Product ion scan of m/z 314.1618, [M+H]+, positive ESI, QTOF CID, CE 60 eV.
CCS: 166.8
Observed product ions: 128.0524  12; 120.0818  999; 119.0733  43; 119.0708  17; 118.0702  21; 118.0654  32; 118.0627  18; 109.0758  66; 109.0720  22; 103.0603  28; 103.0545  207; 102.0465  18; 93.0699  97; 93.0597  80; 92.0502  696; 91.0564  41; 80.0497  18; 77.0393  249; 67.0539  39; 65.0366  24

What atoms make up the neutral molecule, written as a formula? C16H19N5O2. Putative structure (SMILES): CC(NC(=O)NCc1ccccn1)c1ccc(NC(N)=O)cc1.
